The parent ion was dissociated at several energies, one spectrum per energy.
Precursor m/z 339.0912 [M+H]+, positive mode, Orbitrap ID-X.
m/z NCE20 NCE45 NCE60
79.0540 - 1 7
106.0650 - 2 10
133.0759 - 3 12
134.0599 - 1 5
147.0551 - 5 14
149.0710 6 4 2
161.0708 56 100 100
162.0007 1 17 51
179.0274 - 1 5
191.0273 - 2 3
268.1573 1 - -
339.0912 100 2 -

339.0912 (C17H15N4O2S+) dominates at low energy and 161.0708 (C9H9N2O+) at high energy.
{"formula": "C17H14N4O2S", "smiles": "Cn1nccc1-c1ccc(CNC(=O)c2ccc3ncsc3c2)o1"}
